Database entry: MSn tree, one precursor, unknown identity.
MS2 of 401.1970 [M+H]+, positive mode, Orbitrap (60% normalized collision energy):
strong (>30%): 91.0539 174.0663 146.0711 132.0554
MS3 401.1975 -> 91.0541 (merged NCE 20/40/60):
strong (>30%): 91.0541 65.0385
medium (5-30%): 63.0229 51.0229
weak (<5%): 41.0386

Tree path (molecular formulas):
C24H25N4O2+ -(C17H18N4O2)-> C7H7+
formula	C24H24N4O2
smiles	O=C(CCc1nc2ncccc2[nH]1)N(Cc1ccccc1)CC(O)c1ccccc1
